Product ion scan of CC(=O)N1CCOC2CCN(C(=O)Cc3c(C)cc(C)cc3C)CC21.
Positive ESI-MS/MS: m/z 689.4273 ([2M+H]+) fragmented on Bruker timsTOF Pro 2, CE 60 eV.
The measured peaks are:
185.1293	100	C9H17N2O2+
133.1001	23	C10H13+
135.0437	12	C8H7O2+
CCS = 267.0
